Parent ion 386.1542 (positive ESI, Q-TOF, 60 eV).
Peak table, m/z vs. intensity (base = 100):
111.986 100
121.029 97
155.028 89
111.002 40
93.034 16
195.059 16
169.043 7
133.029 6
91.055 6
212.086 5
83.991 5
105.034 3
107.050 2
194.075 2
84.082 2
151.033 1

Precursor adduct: [M+H]+
Which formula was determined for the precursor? C20H24N3O3S+
What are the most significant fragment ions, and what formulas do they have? 195.059 C9H11N2OS+; 169.043 C7H9N2OS+; 155.028 C6H7N2OS+; 133.029 C8H5O2+; 121.029 C7H5O2+; 111.986 C4H2NOS+; 111.002 C4H3N2S+; 93.034 C6H5O+
Which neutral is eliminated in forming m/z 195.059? C11H13NO2
MolecularFormula: C20H23N3O3S
What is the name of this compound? (2S)-4-[2-(cyclopropylmethoxy)benzoyl]-2-methyl-1-(1,3-thiazole-4-carbonyl)piperazine
Suggested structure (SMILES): CC1CN(C(=O)c2ccccc2OCC2CC2)CCN1C(=O)c1cscn1
